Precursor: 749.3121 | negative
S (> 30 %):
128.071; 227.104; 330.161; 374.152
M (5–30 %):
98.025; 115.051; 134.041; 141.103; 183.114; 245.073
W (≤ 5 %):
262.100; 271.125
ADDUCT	[2M-H]-
FORMULA	C19H22FN3O4
PRECURSOR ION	C38H43F2N6O8-
FRAGMENTS	227.104 C10H15N2O4-; 183.114 C9H15N2O2-; 128.071 C6H10NO2-; 115.051 C4H7N2O2-; 98.025 C4H4NO2-
SMILES	c1cc(F)cc2[nH]cc(CC(NC(C)=O)C(=O)N3CCCC(C(=O)O)C3)c12
INSTRUMENT	Bruker timsTOF Pro 2
COLLISION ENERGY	60 eV
CCS	268.4
